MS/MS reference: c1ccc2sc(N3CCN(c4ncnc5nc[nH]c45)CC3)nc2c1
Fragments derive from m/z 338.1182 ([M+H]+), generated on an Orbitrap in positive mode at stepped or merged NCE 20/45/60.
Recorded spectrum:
big peaks, > 30 %: m/z 162.0774 [C7H8N5+]; 338.1185 [C16H16N7S+]
mid-size peaks, 5–30 %: m/z 135.0664; 150.0372; 177.0483 [C9H9N2S+]; 188.0932 [C9H10N5+]; 203.0640 [C11H11N2S+]
small peaks, ≤ 5 %: m/z 44.0494 [C2H6N+]; 109.0105; 119.0350 [C5H3N4+]; 121.0507 [C5H5N4+]; 136.0216 [C7H6NS+]; 295.0772 [C14H11N6S+]
